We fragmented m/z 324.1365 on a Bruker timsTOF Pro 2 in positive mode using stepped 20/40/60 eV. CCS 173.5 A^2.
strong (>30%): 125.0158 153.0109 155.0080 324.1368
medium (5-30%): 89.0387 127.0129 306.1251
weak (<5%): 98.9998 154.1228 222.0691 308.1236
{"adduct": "[M+H]+", "formula": "C17H22ClNO3", "fragments": "306.1251 C17H21ClNO2+, 153.0109 C8H6ClO+, 125.0158 C7H6Cl+, 89.0387 C7H5+", "diagnostic_ions": "125.0158 = chlorobenzyl", "smiles": "C1(O)CCOCC1C1CCCN1C(=O)c1ccc(Cl)cc1C"}
